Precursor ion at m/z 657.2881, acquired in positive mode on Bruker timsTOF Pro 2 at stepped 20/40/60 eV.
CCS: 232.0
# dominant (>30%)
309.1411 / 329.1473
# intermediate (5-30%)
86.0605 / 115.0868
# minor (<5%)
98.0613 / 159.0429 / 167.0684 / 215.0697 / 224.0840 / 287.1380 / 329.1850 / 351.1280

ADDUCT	[2M+H]+
NEUTRAL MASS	328.1399
FORMULA	C16H19F3N2O2
GROUPS	amide, lactam, benzene ring, trifluoromethyl
SMILES	C1CC(=O)NCCN1C(=O)CC(C)c1ccc(C(F)(F)F)cc1
